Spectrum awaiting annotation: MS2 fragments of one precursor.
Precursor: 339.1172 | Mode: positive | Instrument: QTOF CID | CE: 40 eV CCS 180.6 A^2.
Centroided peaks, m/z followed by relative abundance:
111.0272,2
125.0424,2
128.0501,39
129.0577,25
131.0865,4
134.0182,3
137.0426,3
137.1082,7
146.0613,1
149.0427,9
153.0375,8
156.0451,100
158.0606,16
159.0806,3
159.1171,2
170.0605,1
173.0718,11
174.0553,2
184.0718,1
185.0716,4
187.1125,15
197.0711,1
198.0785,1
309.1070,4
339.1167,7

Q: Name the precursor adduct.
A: [M+H]+
Q: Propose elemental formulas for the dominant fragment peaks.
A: 185.0716 C11H9N2O+; 173.0718 C10H9N2O+; 158.0606 C10H8NO+; 156.0451 C10H6NO+; 153.0375 C8H9OS+; 149.0427 C9H9S+; 129.0577 C9H7N+; 128.0501 C9H6N+
Q: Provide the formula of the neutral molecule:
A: C19H18N2O2S
Q: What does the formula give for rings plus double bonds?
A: 12
Q: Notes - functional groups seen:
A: amide, benzene ring, pyridine, thiophene
Q: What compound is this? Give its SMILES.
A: CC1(CNC(=O)c2cnc3ccccc3c2)OCCc2sccc21
